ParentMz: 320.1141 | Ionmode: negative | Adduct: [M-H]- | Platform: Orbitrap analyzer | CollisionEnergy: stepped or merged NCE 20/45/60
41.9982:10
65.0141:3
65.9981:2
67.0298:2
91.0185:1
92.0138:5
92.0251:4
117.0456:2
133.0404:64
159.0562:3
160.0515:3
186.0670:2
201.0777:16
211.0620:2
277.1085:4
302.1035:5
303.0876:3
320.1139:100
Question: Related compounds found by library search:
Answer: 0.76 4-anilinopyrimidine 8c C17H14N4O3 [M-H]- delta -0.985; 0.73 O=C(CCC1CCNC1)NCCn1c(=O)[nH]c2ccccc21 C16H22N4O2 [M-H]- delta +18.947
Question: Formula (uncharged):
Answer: C17H15N5O2
Question: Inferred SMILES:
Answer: NC(=O)c1ccccc1Nc1ccnc(Nc2cccc(O)c2)n1
